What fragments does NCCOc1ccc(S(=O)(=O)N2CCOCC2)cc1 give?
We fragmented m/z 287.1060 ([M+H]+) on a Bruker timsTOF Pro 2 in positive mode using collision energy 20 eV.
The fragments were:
Tall, >30%: 156.9964 [C6H5O3S+] 200.0385 [C8H10NO3S+] 287.1069 [C12H19N2O4S+]
Medium, 5-30%: 86.0606 [C4H8NO+]
Short, <5%: 244.0643 [C10H14NO4S+]
CCS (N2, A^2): 193.0
